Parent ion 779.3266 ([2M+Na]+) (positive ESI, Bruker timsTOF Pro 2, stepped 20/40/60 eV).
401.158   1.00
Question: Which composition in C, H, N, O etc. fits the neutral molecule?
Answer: C21H22N4O3
